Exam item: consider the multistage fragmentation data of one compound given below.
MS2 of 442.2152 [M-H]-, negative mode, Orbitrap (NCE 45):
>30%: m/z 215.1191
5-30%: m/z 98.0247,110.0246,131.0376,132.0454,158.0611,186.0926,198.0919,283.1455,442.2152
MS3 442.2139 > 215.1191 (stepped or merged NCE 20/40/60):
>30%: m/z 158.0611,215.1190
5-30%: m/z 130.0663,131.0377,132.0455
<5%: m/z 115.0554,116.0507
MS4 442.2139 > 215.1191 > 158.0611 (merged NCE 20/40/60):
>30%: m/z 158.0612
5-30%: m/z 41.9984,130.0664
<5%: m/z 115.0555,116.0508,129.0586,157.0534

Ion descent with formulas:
C27H28N3O3- -(C14H13NO2)-> C13H15N2O- -(C3H7N)-> C10H8NO-
Q: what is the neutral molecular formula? C27H29N3O3
Report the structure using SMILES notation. O=C1Nc2ccccc2C1C1CCN(C(=O)C2CC(=O)N(c3ccc4c(c3)CCC4)C2)CC1
